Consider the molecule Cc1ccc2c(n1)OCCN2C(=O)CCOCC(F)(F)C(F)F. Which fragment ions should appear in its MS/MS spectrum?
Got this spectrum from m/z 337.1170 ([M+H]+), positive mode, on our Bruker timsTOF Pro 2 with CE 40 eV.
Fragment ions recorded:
80.050 2; 92.050 4; 106.066 2 C7H8N+; 123.092 5 C7H11N2+; 133.077 7 C8H9N2+; 145.028 7 C4H5F4O+; 151.087 100
